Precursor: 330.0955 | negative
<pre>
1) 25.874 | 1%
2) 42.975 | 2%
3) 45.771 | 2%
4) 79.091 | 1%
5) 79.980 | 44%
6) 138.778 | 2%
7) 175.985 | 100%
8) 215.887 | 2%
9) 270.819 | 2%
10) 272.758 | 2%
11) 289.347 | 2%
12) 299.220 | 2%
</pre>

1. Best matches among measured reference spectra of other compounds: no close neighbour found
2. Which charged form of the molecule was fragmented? [M-H]-
3. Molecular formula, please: C13H21N3O3S2
4. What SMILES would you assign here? Cc1sc(C(=O)N2CCCC(C)C2CN)cc1S(N)(=O)=O
5. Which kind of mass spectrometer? Bruker timsTOF Pro 2
6. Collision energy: 40 eV
7. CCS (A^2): 187.5
